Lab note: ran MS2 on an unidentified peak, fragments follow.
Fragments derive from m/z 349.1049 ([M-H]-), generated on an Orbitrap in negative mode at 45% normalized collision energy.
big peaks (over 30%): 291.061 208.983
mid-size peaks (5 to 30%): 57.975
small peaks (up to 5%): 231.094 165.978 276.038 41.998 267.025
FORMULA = C17H22N2O2S2
SMILES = CC1(C)Cc2c(sc3[nH]c(=S)n(C4CCCCC4)c(=O)c23)CO1
NAME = 3-cyclohexyl-6,6-dimethyl-2-thioxo-1,2,3,5,6,8-hexahydro-4H-pyrano[4',3':4,5]thieno[2,3-d]pyrimidin-4-one
